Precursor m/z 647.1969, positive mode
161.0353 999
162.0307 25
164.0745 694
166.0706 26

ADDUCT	[2M+H]+
NEUTRAL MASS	323.0940
FORMULA	C14H17N3O4S
SMILES	C1CN(C(=O)c2c[nH]nc2-c2ccoc2)CC1CS(C)(=O)=O
NAME	3-(furan-3-yl)-4-[3-(methanesulfonylmethyl)pyrrolidine-1-carbonyl]-1H-pyrazole
INSTRUMENT	Bruker timsTOF Pro 2
COLLISION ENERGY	60 eV
CCS	237.8
